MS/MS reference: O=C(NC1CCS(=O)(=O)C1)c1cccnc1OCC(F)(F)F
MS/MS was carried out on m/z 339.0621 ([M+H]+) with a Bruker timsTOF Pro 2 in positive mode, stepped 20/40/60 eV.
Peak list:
	96.025;0.12
	124.020;0.03
	176.033;0.10
	184.021;0.03
	204.028;1.00
	339.063;0.10
